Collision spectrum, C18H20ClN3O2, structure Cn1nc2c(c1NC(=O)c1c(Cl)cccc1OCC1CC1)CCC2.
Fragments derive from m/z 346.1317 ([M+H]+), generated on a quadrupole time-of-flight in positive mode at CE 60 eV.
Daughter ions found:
intense (above 30% of base peak): 154.9896 [C7H4ClO2+]; 99.0000 [C5H4Cl+]. moderate (5-30%): 138.1029 [C7H12N3+]; 136.0871 [C7H10N3+]; 110.0723 [C5H8N3+]; 136.0510 [C6H6N3O+]; 125.0157 [C7H6Cl+]; 121.0764 [C7H9N2+]; 94.0655; 138.9946 [C7H4ClO+]; 164.0823 [C8H10N3O+]; 72.9843. faint (below 5%): 145.0652 [C10H9O+]; 109.0766 [C6H9N2+]; 166.9897 [C8H4ClO2+]; 107.0608 [C6H7N2+].
